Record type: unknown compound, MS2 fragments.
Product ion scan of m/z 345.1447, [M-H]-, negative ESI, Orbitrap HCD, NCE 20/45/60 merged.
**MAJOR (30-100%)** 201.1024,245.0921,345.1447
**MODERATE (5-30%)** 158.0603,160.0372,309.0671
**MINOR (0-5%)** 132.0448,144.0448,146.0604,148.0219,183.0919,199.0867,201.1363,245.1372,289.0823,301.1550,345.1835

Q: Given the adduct [M-H]-, what is the neutral mass? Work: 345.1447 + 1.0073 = 346.1520 Da.
For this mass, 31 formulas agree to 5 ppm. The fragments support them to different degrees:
C16H24F2N2O2S -2.0 ppm, 87%
C18H22N2O5 -2.6 ppm, 88%
C11H22N8O3S -4.6 ppm, 86%
Tied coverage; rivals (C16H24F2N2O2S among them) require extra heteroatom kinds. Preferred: C18H22N2O5, -2.6 ppm, RDBE 9.
Identify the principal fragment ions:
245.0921 C13H13N2O3-, loss of C5H8O2 (Boc group as isobutene + CO2)
201.1024 C12H13N2O-, loss of C6H8O4
199.0867 C12H11N2O-, loss of C6H10O4
158.0603 C10H8NO-, loss of C8H13NO4
Formula C18H22N2O5 - structure CC(C)(C)OC(=O)N1CCC2(CC1)C(=O)Nc1ccc(C(=O)O)cc12.
